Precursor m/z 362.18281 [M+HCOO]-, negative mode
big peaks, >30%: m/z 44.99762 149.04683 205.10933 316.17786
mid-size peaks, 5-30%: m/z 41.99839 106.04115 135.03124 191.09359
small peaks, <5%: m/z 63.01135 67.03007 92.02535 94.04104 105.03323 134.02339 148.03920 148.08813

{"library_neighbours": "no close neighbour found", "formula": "C16H23N5O2", "smiles": "CC(C)(C)n1ncc2c(=O)n(CC(=O)NC3CCCC3)cnc21", "instrument": "Orbitrap ID-X, MSn scans merged into one pseudo-MS2", "collision_energy": "NCE 15/20/40/60 merged"}
